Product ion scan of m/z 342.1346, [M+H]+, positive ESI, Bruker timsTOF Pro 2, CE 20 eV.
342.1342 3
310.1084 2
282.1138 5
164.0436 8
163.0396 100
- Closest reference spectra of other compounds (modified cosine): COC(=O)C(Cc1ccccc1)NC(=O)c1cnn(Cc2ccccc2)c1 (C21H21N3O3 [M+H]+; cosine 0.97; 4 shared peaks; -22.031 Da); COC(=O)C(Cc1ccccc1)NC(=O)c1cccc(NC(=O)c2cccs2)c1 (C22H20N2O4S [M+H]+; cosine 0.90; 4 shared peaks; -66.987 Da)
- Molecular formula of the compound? C19H19NO5
- Present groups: ester, amide, methoxy, benzene ring
- Can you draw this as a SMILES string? c1ccccc1C(C(=O)OC)N(C)C(=O)c1cccc2c1OCCO2
